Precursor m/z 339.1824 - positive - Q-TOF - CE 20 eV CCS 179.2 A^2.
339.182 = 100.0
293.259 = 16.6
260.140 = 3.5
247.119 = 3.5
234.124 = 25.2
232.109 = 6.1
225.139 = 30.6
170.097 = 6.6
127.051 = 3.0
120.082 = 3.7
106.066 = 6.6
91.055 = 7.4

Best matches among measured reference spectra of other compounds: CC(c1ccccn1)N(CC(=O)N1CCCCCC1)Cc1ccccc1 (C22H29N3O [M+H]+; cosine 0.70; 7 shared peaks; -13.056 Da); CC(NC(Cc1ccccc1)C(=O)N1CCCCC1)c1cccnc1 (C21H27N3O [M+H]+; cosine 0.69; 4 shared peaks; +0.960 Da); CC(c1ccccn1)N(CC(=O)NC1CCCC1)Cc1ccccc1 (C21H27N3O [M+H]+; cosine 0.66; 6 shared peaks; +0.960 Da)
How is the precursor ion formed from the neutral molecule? [M+H]+
Neutral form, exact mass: 338.1743
Formula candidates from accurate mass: C13H28Cl2N6 (-0.4 ppm), C19H22N4O2 (+2.5 ppm), C9H23FN10OS (-2.9 ppm), C15H27FO7 (+3.1 ppm), C16H26ClF3N2 (+4.3 ppm); 38 CHNOPSFCl formulas within 10 ppm
Write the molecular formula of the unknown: C19H22N4O2
SMILES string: CC(c1ccccn1)N(CC(=O)N1CCNC1=O)Cc1ccccc1
